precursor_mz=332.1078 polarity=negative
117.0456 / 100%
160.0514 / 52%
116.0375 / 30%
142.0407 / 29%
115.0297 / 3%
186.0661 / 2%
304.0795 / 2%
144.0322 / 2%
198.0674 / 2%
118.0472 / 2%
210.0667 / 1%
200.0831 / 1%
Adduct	[M-H]-
Neutral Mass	333.1147
Candidate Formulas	C16H19N3O3S (+1.1 ppm), C13H17F6NO2 (-3.8 ppm), C8H18ClF2N7O3 (+6.9 ppm), C12H21ClN5O2P (+8.8 ppm); 65 CHNOPSFCl formulas within 10 ppm
Formula	C16H19N3O3S
Smiles	O=C(NC1CCS(=O)(=O)C2(CCC2)C1)c1ccc2[nH]cnc2c1
Instrument	Bruker timsTOF Pro 2
Collision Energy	60 eV
Ccs	185.2
